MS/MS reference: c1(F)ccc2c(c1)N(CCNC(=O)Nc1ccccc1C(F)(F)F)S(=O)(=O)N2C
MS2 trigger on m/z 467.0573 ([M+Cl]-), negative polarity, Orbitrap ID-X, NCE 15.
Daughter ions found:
# Intense (> 30 %)
201.013 431.080 [C17H15F4N4O3S-]
# Moderate (5–30 %)
160.037
# Faint (≤ 5 %)
467.055
